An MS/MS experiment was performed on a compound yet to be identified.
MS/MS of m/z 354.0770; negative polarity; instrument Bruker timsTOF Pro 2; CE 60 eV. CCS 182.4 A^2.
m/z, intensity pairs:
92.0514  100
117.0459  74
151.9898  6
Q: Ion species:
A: [M-H]-
Q: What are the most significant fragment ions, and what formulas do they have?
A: 151.9898 C7H3ClNO-; 117.0459 C7H5N2-; 92.0514 C6H6N-
Q: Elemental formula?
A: C17H14ClN5O2
Q: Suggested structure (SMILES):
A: CNC(=O)c1cc(Cl)ccc1NC(=O)c1cnn(-c2ccccc2)n1
Q: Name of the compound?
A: N-[4-chloro-2-(methylcarbamoyl)phenyl]-2-phenyl-2H-1,2,3-triazole-4-carboxamide
